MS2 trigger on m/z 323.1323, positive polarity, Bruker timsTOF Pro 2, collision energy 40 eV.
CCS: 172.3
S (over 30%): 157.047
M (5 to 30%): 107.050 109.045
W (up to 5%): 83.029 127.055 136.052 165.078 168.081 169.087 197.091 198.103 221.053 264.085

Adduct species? [M+H]+. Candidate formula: C15H16F2N4O2. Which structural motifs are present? amide; aniline nitrogen; benzene ring. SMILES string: CNC(=O)c1ccc(N(C)Cc2cccc(OC(F)F)c2)nn1.
